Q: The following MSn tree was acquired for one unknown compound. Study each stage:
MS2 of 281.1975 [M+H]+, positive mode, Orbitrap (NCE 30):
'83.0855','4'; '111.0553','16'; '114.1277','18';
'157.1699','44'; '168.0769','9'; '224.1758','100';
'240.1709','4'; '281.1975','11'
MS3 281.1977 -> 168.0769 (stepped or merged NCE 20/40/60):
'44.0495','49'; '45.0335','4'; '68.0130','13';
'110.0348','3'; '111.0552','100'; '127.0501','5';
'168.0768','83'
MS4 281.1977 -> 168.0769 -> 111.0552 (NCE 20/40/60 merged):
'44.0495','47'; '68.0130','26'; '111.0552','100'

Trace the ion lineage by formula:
C14H25N4O2+ -(C7H15N)-> C7H10N3O2+ -(C2H3NO)-> C5H7N2O+
Identify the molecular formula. C14H24N4O2
Which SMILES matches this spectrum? Cc1nonc1CC(=O)N1CCN(C)CC1CC(C)C
Putative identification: 2-(4-methyl-1,2,5-oxadiazol-3-yl)-1-[4-methyl-2-(2-methylpropyl)piperazin-1-yl]ethan-1-one
